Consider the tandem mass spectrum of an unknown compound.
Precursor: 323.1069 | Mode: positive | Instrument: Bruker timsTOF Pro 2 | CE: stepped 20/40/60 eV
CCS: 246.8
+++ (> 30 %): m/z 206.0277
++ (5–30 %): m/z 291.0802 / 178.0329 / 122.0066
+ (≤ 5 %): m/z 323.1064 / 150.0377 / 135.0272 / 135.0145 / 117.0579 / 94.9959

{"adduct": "[M+H]+", "precursor_ion": "C15H19N2O4S+", "fragments": "291.0802 C14H15N2O3S+, 206.0277 C10H8NO2S+, 178.0329 C9H8NOS+, 122.0066 C6H4NS+, 117.0579 C8H7N+", "formula": "C15H18N2O4S", "smiles": "COC(=O)C(C)CNC(=O)c1ccc2c(c1)NC(=O)C(C)S2"}
